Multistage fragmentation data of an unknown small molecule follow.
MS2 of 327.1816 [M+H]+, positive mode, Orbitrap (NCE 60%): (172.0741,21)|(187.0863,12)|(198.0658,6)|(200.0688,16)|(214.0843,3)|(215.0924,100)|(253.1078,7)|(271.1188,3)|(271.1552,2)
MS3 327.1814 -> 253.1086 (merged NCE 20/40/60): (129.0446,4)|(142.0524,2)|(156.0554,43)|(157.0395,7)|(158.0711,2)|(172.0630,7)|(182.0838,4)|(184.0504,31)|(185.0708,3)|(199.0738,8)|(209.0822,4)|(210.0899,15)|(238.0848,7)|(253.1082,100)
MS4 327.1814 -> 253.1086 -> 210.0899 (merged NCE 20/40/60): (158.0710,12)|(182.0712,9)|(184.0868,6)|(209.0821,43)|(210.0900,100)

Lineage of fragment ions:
C18H23N4O2+ -(C4H10O)-> C14H13N4O+ -(C2H3O)-> C12H10N4+
1. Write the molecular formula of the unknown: C18H22N4O2
2. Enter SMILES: CCC(=O)Nc1nn(CC(C)C)c2nc3ccc(OC)cc3cc12
